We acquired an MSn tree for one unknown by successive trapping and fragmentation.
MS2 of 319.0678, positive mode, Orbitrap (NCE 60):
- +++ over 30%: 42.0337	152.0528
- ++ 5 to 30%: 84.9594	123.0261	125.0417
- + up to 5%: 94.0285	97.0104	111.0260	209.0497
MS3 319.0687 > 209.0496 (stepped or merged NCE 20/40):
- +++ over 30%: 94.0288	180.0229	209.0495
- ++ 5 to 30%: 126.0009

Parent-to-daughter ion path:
C14H15N4OS2+ -(C6H6S)-> C8H9N4OS+
adduct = [M+H]+
formula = C14H14N4OS2
smiles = Cc1cc(=O)n2nc(CN3CCc4sccc4C3)sc2n1
